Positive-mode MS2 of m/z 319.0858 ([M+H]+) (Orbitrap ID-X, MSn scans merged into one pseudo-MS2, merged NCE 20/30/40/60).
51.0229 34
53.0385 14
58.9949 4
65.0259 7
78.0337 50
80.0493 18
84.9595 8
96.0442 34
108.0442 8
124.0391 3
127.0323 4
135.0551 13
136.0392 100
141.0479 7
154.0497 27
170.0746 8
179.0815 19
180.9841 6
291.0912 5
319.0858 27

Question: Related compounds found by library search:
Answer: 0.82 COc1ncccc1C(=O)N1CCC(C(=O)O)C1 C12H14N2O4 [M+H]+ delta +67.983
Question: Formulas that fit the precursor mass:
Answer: C14H14N4O3S (-0.4 ppm), C17H10F4N2 (+1.6 ppm), C9H17F2N2O6P (-2.2 ppm); 38 CHNOPSFCl formulas within 5 ppm
Question: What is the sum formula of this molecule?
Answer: C14H14N4O3S
Question: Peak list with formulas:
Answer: 179.0815 C9H11N2O2+, 136.0392 C7H6NO2+, 96.0442 C5H6NO+, 80.0493 C5H6N+, 78.0337 C5H4N+
Question: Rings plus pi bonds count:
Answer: 10
Question: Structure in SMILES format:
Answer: COc1ncccc1C(=O)N1CCN(c2nccs2)C(=O)C1
Question: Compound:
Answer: 4-(2-methoxypyridine-3-carbonyl)-1-(1,3-thiazol-2-yl)piperazin-2-one
